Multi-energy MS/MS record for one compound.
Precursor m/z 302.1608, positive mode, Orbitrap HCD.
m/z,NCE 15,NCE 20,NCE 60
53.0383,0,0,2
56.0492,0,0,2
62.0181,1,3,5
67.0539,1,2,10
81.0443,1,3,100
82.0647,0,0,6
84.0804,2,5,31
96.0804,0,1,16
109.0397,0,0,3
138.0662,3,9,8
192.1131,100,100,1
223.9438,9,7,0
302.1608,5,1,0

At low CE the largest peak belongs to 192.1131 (C10H14N3O+); by high CE, 81.0443 (C4H5N2+) is largest.
Adduct	[M+H]+
Formula	C15H19N5O2
Smiles	Cc1ccc(OC2CCCN(C(=O)Cn3cccn3)C2)nn1
